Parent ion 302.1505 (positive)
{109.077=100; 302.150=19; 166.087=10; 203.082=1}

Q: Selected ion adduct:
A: [M+H]+
Q: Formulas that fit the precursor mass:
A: C9H19N9OS (-0.3 ppm), C10H25Cl2N5O (-1.3 ppm), C16H19N3O3 (+1.9 ppm); 30 CHNOPSFCl formulas within 10 ppm
Q: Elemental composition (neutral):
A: C16H19N3O3
Q: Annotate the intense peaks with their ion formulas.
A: 166.087 C9H12NO2+, 109.077 C6H9N2+
Q: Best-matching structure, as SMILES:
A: Cc1cc(NC(=O)C(NC(=O)c2ccco2)C(C)C)ccn1
Q: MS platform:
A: Bruker timsTOF Pro 2
Q: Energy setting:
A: 20 eV
Q: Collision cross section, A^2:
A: 176.4
